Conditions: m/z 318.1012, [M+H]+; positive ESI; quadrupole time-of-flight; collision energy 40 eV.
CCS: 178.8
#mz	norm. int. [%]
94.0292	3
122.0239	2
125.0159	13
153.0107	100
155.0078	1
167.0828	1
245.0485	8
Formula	C16H16ClN3O2
Smiles	Cc1ccc(C(=O)Nc2ccnc(C(=O)N(C)C)c2)cc1Cl
